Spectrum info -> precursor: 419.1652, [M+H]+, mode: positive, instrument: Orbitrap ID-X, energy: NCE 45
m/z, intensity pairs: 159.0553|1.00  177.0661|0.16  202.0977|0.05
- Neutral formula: C22H22N6OS
- Candidate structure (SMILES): Cc1csc(-c2ccc(N3CCN(C(=O)c4nn(C)c5ccccc45)CC3)nc2)n1
- Identity: 1-METHYL-3-{4-[5-(4-METHYL-1,3-THIAZOL-2-YL)PYRIDIN-2-YL]PIPERAZINE-1-CARBONYL}-1H-INDAZOLE
